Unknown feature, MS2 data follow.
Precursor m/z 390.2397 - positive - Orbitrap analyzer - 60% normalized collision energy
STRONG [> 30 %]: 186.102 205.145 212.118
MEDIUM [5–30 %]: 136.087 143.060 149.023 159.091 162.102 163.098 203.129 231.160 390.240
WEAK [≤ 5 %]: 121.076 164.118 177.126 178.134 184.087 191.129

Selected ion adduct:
[M+H]+
Which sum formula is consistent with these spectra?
C22H27N7
Candidate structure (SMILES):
c1(N2CCCC2)nc(C)cc(N2CCN(c3nc4ccccc4nc3C)CC2)n1
